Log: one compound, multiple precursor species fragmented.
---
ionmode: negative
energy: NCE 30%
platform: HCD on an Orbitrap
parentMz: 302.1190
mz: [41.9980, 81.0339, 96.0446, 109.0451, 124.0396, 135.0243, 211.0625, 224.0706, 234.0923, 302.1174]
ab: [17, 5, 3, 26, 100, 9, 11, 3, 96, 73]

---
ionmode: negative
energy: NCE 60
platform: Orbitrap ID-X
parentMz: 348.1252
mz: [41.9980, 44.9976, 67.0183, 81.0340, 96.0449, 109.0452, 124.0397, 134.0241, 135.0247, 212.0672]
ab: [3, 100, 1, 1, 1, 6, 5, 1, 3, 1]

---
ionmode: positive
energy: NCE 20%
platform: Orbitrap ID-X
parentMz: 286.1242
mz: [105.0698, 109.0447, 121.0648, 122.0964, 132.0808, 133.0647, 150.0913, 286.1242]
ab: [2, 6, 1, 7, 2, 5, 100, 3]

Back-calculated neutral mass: 303.1263 from 302.1190 as [M-H]-, 303.1270 from 348.1252 as [M+HCOO]-, 303.1275 from 286.1242 as [M+H-H2O]+.
FORMULA	C17H18FNO3
FRAGMENTS	from the [M-H]- precursor, 124.0396 C6H6NO2-, 109.0451 C7H6F-, 96.0446 C5H6NO-, 81.0339 C5H5O-, 41.9980 CNO-
SMILES	o1cccc1C(O)(CNC(=O)Cc1ccc(F)cc1)C1CC1
